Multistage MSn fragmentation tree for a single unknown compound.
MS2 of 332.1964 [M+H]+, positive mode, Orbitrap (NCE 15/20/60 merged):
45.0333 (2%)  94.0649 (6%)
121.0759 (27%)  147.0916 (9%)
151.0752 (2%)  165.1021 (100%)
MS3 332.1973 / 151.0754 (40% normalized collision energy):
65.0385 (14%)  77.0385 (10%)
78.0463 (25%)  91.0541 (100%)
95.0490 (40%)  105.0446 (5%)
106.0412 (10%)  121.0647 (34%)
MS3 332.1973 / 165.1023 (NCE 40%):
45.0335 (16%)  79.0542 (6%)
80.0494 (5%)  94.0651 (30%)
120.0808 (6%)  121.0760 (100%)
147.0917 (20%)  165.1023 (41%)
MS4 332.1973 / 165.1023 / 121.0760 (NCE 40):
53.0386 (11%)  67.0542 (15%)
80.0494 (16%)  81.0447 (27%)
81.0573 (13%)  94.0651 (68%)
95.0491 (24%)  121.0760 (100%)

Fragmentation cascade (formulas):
C18H26N3O3+, minus C9H15N3O gives C9H11O2+
C18H26N3O3+, minus C9H13NO2 gives C9H13N2O+, minus C2H4O gives C7H9N2+
FORMULA: C18H25N3O3
SMILES: COc1ccc(OC)c(CNC2CCCc3c2cnn3CCO)c1
